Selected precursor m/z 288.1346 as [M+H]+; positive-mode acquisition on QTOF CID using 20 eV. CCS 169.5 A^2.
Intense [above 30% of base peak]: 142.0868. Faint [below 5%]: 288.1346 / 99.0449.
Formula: C15H17N3O3
Smiles: O=C(O)C1CCCN(Cc2nc(-c3ccccc3)no2)C1
